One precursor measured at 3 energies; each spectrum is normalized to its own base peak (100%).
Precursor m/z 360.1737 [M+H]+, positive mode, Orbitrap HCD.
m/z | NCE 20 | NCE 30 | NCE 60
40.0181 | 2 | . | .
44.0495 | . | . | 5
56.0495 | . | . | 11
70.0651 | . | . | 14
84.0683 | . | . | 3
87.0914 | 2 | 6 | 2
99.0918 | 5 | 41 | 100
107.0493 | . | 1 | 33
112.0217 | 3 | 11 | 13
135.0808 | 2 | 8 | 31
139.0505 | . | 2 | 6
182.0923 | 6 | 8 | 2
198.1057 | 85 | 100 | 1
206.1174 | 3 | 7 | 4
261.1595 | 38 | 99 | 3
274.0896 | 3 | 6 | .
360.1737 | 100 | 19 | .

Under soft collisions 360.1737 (C19H26N3O2S+) leads; under hard collisions 99.0918 (C5H11N2+) leads.
fragments: 261.1595 C15H21N2O2+; 198.1057 C9H16N3S+; 135.0808 C9H11O+; 112.0217 C5H6NS+; 107.0493 C7H7O+; 99.0918 C5H11N2+; 70.0651 C4H8N+; 56.0495 C3H6N+
formula: C19H25N3O2S
smiles: CCOc1ccc(CC(=O)N2CCN(Cc3nc(C)cs3)CC2)cc1
